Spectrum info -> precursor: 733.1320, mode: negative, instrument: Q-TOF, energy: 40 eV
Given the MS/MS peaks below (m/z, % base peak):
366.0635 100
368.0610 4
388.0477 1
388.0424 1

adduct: [2M-H]-
formula: C14H16F3NO5S
precursor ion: C28H31F6N2O10S2-
